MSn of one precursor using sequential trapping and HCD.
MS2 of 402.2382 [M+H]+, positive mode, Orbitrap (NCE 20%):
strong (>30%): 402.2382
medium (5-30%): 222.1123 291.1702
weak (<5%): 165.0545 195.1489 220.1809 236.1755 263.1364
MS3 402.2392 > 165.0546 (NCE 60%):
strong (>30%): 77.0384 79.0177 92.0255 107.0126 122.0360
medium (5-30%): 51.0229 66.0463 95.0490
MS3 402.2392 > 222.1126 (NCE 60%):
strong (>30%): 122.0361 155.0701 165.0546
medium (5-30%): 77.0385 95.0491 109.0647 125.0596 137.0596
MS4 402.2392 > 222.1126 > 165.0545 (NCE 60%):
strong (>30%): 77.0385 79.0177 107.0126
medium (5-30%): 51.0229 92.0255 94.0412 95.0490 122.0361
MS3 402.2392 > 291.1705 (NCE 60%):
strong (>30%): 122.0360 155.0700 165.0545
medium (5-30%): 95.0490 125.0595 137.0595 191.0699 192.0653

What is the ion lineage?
C22H32N3O4+ -(C13H23N3O)-> C9H9O3+
C22H32N3O4+ -(C10H16N2O)-> C12H16NO3+ -(C3H7N)-> C9H9O3+
C22H32N3O4+ -(C6H9NO)-> C16H23N2O3+
1. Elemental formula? C22H31N3O4
2. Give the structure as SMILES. COc1cc(OC)cc(C(=O)N2CCCN(C3CCN(CC4CC4)C3=O)CC2)c1
3. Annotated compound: 1-(CYCLOPROPYLMETHYL)-3-[4-(3,5-DIMETHOXYBENZOYL)-1,4-DIAZEPAN-1-YL]PYRROLIDIN-2-ONE
